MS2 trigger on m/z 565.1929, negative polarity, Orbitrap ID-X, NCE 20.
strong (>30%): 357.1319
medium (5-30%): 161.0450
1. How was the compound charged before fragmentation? [M+HCOO]-
2. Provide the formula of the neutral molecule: C26H32O11
3. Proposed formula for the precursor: C27H33O13-
4. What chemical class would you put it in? Lignans, neolignans and related compounds / Lignan glycosides
5. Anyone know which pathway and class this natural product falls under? Shikimates and Phenylpropanoids > Lignans > Furofuranoid lignans
6. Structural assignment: C1(O)C(CO)OC(Oc2ccc(C3OCC4C(c5ccc(O)c(OC)c5)OCC34)cc2OC)C(O)C1O
7. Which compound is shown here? Symplocosin
